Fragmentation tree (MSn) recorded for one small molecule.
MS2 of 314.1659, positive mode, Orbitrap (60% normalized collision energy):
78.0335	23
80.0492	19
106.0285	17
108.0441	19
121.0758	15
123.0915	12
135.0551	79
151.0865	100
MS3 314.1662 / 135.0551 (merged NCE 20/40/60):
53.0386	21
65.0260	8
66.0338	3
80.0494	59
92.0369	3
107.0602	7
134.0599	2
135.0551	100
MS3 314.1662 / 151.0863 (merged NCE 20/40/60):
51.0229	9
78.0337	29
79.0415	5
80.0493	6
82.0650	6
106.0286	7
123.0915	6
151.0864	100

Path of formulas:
C18H21FN3O+, minus C11H14FN gives C7H7N2O+
C18H21FN3O+, minus C10H10FN gives C8H11N2O+
1. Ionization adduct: [M+H]+
2. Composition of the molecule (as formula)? C18H20FN3O
3. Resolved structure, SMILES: CN(C)c1ccc(C(=O)N2CCC(c3ccccc3F)C2)cn1
